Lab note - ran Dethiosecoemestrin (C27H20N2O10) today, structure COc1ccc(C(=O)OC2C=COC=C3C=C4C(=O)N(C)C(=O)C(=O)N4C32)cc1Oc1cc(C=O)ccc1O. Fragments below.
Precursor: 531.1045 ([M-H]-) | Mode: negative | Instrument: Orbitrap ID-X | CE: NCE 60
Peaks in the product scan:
low (≤ 5 %) | 183.045
mid (5–30 %) | 136.016; 211.040
high (> 30 %) | 137.024
